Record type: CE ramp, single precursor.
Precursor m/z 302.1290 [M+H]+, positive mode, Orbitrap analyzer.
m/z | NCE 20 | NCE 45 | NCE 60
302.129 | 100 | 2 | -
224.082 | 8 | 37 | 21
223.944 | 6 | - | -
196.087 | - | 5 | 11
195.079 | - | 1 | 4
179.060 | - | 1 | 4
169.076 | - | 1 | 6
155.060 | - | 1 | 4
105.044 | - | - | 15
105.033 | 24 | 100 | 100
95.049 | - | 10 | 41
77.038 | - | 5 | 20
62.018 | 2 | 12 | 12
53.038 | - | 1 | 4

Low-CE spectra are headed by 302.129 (C19H16N3O+); high-CE spectra are headed by 105.033 (C7H5O+).
1. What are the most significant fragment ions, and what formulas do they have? 224.082 C13H10N3O+; 196.087 C12H10N3+; 105.044 C6H5N2+; 105.033 C7H5O+; 77.038 C6H5+
2. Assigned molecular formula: C19H15N3O
3. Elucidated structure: Cc1c(C#N)c(N)c(C(=O)c2ccccc2)n1-c1ccccc1
